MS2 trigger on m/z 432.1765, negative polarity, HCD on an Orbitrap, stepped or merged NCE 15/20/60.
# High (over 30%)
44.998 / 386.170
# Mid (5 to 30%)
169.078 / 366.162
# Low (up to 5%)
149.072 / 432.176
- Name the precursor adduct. [M+HCOO]-
- what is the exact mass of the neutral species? 387.1770
- Which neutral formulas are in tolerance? C16H29F3NO4P (-0.9 ppm), C23H30ClNS (-1.2 ppm), C14H30ClN3O7 (+2.8 ppm), C18H24F3N3O3 (+3.4 ppm), C20H31ClFNOS (-4.1 ppm); 40 CHNOPSFCl formulas within 5 ppm
- Give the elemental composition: C18H24F3N3O3
- Fragment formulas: 386.170 C18H23F3N3O3-, 366.162 C18H22F2N3O3-, 169.078 C8H10FN2O-
- Resolved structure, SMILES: O=C(NC1CCN(C(=O)c2ccoc2)CC1)C1CCCN(CC(F)(F)F)C1
